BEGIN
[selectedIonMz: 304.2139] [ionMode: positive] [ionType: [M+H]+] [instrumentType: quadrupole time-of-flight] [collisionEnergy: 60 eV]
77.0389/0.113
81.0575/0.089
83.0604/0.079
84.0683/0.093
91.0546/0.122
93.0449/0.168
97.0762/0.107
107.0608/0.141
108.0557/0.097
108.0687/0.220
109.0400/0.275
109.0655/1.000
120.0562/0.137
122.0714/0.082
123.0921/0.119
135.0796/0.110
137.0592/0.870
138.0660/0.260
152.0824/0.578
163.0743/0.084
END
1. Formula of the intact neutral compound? C16H25N5O
2. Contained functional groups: methoxy; tertiary amine; nitrile; piperazine
3. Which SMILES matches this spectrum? COc1cncc(N2CCN(CC(C)(C)CCC#N)CC2)n1
